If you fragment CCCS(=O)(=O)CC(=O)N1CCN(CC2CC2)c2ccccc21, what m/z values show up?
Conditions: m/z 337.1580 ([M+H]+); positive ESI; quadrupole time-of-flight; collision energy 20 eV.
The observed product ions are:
Product m/z,INTENSITY
134.0842,7.7
135.0919,19.4
147.0919,7.3
176.0947,33.8
187.1236,2.2
188.0947,2.7
188.1311,42.4
189.1023,4.2
189.1385,26.5
201.1387,2.2
230.1417,65.1
282.1038,5.5
283.1114,100.0
295.1113,43.6
337.1584,68.7
CCS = 174.7
